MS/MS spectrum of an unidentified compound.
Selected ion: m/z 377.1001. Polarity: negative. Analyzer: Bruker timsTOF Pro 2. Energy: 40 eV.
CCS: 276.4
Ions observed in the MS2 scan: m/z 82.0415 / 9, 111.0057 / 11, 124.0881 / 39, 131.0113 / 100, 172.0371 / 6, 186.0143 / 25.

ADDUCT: [M+Cl]-
FORMULA: C15H17F3N4O2
SMILES: CC(C)n1nccc1NC(=O)NC(CO)c1cc(F)c(F)c(F)c1
